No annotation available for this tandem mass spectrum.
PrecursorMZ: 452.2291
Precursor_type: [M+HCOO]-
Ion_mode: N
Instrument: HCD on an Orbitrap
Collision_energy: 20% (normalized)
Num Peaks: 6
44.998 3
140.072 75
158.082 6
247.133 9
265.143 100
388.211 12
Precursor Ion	C23H34NO8-
Fragments	247.133 C15H19O3-, 158.082 C7H12NO3-, 140.072 C7H10NO2-
Formula	C22H33NO6
Rdbe	7
Groups	ester; lactone; amide; alcohol
Smiles	CC(=O)NC(C(=O)OC1CCC(C)(C)C2CC=C3C(=O)OCC3(O)C12C)C(C)C
Name	Berkedrimane B
